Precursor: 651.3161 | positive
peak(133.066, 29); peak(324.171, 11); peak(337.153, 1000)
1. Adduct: [2M+Na]+
2. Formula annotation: C18H22N2O3
3. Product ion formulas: 337.153 C18H22N2NaO3+
4. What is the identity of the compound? 2-{2-[(propan-2-yloxy)methyl]morpholine-4-carbonyl}quinoline
5. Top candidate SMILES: CC(C)OCC1CN(C(=O)c2ccc3ccccc3n2)CCO1
6. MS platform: Bruker timsTOF Pro 2
7. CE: 40 eV
8. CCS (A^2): 259.2
